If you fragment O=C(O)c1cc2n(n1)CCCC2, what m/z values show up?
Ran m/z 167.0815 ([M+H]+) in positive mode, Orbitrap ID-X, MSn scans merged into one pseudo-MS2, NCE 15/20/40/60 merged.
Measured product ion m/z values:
```
51.0229 9.6
53.0021 19.1
55.0542 4.3 [C4H7+]
65.0385 5.4
77.0385 5.8
79.0177 12.8
91.0541 7.7
95.0491 11.6
149.0710 100.0 [C8H9N2O+]
167.0816 91.2 [C8H11N2O2+]
```
